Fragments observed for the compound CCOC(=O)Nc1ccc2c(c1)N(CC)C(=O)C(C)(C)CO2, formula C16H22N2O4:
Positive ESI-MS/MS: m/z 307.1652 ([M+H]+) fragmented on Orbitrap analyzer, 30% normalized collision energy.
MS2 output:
261.1233 999 C14H17N2O3+
237.1235 921 C12H17N2O3+
222.0998 202 C11H14N2O3+
203.0817 148 C11H11N2O2+
243.1135 113 C14H15N2O2+
217.1338 105 C13H17N2O+
191.0817 82 C10H11N2O2+
59.0491 70 C3H7O+
176.0816 56
175.0504 55 C9H7N2O2+
133.0758 51 C8H9N2+
205.0975 49 C11H13N2O2+
209.0909 48
